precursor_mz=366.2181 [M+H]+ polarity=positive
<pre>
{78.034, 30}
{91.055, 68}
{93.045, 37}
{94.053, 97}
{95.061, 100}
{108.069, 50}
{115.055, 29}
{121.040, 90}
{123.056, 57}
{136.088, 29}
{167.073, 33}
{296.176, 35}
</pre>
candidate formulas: C14H29ClFN7O (+0.6 ppm), C22H27N3O2 (+1.4 ppm), C20H32NO3P (-3.2 ppm), C15H24FN9O (+5.6 ppm), C10H24F5N9 (+9.1 ppm); 35 CHNOPSFCl formulas within 10 ppm
formula: C22H27N3O2
fragments: 121.040 C6H5N2O+, 95.061 C5H7N2+, 94.053 C5H6N2+
rdbe: 11
smiles: CC(C)C(=O)Nc1cc(C(=O)N2CCCC2CCc2ccccc2)ccn1
instrument: Bruker timsTOF Pro 2
collision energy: 60 eV
ccs: 188.2
